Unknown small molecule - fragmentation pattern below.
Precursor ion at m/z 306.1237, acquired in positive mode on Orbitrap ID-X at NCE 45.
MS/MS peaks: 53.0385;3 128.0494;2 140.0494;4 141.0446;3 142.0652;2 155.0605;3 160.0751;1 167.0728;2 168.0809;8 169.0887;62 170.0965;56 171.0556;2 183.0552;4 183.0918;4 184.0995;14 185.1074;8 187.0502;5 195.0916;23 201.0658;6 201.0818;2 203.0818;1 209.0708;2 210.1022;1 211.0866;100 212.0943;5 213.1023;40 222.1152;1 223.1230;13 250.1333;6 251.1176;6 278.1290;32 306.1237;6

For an [M+H]+ ion, the uncharged species has mass 306.1237 - 1.0073 = 305.1164 Da.
Note: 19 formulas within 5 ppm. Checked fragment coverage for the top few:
C18H15N3O2 0.0 ppm, 99%
C9H17FN7O2P -0.4 ppm, 97%
C10H17ClFN7O -1.0 ppm, 94%
C8H13F2N9O2 +1.3 ppm, 99%
C15H16FN3O3 -3.8 ppm, 89%
Tie-break: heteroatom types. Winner C18H15N3O2 (0.0 ppm, RDBE 13); runner-up C8H13F2N9O2 needs more element kinds.
Explained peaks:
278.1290 C17H16N3O+, loss of carbon monoxide (CO)
213.1023 C13H13N2O+, loss of C5H3NO
211.0866 C13H11N2O+, loss of C5H5NO
195.0916 C13H11N2+, loss of C5H5NO2
185.1074 C12H13N2+, loss of C6H3NO2
184.0995 C12H12N2+, loss of C6H4NO2
170.0965 C12H12N+, loss of C6H4N2O2
169.0887 C12H11N+, loss of C6H5N2O2
168.0809 C12H10N+, loss of C6H6N2O2
Structure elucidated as O=C(NN=Cc1ccoc1)c1cc(C2CC2)nc2ccccc12; its formula is C18H15N3O2.
